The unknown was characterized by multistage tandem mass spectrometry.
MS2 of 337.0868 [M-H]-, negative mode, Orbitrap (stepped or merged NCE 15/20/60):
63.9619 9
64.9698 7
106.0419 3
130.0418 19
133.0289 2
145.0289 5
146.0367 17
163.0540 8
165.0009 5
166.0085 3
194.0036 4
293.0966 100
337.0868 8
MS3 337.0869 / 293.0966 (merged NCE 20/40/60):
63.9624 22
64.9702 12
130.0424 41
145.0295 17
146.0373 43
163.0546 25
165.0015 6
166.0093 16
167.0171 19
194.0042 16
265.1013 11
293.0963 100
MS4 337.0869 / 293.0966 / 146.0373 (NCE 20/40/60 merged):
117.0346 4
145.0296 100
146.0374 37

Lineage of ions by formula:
C15H17N2O5S-, minus CO2 gives C14H17N2O3S-, minus C5H11N2OS gives C9H6O2-
FORMULA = C15H18N2O5S
SMILES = N1(C)CCN(S(=O)(=O)c2ccc3oc(C(=O)O)c(C)c3c2)CC1
NAME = 3-methyl-5-(4-methylpiperazin-1-yl)sulfonyl-1-benzofuran-2-carboxylic acid
